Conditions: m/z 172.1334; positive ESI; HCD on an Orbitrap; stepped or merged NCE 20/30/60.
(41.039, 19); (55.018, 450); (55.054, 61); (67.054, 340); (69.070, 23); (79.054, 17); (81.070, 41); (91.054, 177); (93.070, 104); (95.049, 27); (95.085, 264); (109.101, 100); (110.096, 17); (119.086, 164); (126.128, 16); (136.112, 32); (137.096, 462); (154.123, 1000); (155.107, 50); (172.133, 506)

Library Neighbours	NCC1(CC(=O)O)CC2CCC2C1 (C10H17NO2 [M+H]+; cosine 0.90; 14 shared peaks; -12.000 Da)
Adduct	[M+H]+
Candidate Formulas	C9H17NO2 (+1.1 ppm)
Formula	C9H17NO2
Fragments	154.123 C9H16NO+; 137.096 C9H13O+; 55.018 C3H3O+
Smiles	C1CCCC(CN)(CC(=O)O)C1
Name	gabapentin
